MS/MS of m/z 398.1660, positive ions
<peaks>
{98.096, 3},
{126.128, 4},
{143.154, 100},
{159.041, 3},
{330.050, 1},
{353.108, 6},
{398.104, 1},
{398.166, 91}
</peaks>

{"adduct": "[M+H]+", "candidate_formulas": "C15H18F3N9O (+0.2 ppm), C17H21F6N3O (-0.4 ppm), C20H23N5O2S (+3.7 ppm), C12H24F5N5O2S (+4.1 ppm); 52 CHNOPSFCl formulas within 5 ppm", "formula": "C17H21F6N3O", "fragments": "353.108 C15H15F6N2O+; 143.154 C8H19N2+; 126.128 C8H16N+", "smiles": "CN(C)C1CCCCC1NC(=O)Nc1cc(C(F)(F)F)cc(C(F)(F)F)c1", "instrument": "Orbitrap ID-X", "collision_energy": "NCE 20"}
